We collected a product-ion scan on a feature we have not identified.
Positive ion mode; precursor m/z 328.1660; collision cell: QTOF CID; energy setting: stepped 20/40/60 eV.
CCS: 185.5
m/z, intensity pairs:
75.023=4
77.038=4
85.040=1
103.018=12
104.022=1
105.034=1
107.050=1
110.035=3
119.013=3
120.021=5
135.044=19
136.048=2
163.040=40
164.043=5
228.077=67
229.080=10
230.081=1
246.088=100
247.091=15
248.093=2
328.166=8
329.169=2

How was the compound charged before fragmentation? [M+H]+. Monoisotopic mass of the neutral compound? 327.1583. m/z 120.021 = C5H2N3O+. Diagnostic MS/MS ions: 77.038 = phenyl. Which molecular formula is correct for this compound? C18H21N3O3. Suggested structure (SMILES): COC(=O)c1ccc(C(=O)Nc2ccnn2C2CCCCC2)cc1. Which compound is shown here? methyl 4-[(1-cyclohexyl-1H-pyrazol-5-yl)carbamoyl]benzoate.
